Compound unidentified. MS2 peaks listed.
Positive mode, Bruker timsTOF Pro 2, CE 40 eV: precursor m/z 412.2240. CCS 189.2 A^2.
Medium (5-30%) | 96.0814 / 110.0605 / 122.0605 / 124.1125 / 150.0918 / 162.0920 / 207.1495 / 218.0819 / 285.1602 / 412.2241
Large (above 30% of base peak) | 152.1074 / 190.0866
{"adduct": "[M+H]+", "formula": "C23H29N3O4", "name": "1-cyclopropyl-6-{2-[3-(2-oxopyrrolidin-1-yl)phenoxy]acetyl}-decahydro-1,6-naphthyridin-2-one", "smiles": "O=C(COc1cccc(N2CCCC2=O)c1)N1CCC2C(CCC(=O)N2C2CC2)C1"}
